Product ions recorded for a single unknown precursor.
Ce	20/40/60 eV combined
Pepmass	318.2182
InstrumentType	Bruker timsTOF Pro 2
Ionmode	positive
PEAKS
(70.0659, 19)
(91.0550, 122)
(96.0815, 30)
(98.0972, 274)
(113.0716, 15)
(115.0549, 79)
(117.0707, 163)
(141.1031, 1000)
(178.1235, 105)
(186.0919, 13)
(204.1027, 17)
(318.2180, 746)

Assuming [M+H]+, subtracting the adduct gives 318.2182 - 1.0073 = 317.2109 Da for the neutral.
A 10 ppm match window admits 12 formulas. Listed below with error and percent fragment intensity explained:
C15H28FN3O3 -1.7 ppm, 72%
C18H27N3O2 +1.9 ppm, 98%
C11H24FN9O +6.7 ppm, 85%
C15H31N3O2S -8.7 ppm, 72%
Fragment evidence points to C18H27N3O2; deviation +1.9 ppm, 7 rings plus double bonds.
Fragment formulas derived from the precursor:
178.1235 C11H16NO+, loss of C7H12N2O
141.1031 C7H13N2O+, loss of C11H15NO
117.0707 C9H9+, loss of C9H19N3O2
115.0549 C9H7+, loss of C9H21N3O2
98.0972 C6H12N+, loss of C12H16N2O2
96.0815 C6H10N+, loss of C12H18N2O2
91.0550 C7H7+, loss of C11H21N3O2; benzyl/tropylium
Each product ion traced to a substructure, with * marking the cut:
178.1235 *N1CCOC(Cc2ccccc2)C1
141.1031 *C(=O)NC1CCN(C)CC1
117.0707 *CC(*)Cc1ccccc1
115.0549 *CC(*)Cc1ccccc1
Taken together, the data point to CN1CCC(NC(=O)N2CCOC(Cc3ccccc3)C2)CC1 (C18H27N3O2).
